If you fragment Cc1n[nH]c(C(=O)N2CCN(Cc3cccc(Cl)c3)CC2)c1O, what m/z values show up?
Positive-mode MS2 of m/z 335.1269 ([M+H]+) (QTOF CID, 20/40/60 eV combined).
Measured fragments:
tall, 30-100%:
125.015 / 335.127 / 125.034
medium, 5-30%:
211.100 / 168.073 / 292.085 / 89.039
CCS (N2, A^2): 185.2
